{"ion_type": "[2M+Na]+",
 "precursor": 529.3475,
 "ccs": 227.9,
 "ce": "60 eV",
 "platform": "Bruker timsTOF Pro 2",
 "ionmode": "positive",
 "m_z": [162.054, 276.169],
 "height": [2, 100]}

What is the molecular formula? C13H23N3O2
Fragment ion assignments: 276.169 C13H23N3NaO2+
Name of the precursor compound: 1-{3-[3-(methylamino)piperidin-1-yl]-3-oxopropyl}pyrrolidin-2-one
Assigned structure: CNC1CCCN(C(=O)CCN2CCCC2=O)C1
